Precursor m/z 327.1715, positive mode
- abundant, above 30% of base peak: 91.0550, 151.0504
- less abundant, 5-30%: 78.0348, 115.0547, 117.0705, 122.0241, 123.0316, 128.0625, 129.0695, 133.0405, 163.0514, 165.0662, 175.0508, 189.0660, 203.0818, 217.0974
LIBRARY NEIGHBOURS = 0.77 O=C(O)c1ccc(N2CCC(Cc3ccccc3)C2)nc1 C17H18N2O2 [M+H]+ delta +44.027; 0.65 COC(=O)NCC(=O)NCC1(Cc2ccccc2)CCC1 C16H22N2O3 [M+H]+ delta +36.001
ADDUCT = [M+H]+
FORMULA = C19H22N2O3
PRECURSOR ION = C19H23N2O3+
FRAGMENTS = 189.0660 C10H9N2O2+; 163.0514 C8H7N2O2+; 151.0504 C7H7N2O2+; 129.0695 C10H9+; 128.0625 C10H8+; 122.0241 C6H4NO2+; 115.0547 C9H7+; 91.0550 C7H7+
DIAGNOSTIC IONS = 91.0550 = benzyl/tropylium
GROUPS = carboxylic acid; alcohol; benzene ring; pyridine; piperidine
SMILES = O=C(O)c1ccc(N2CCCC(CO)(Cc3ccccc3)C2)nc1
INSTRUMENT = Bruker timsTOF Pro 2
COLLISION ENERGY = 60 eV
CCS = 177.4
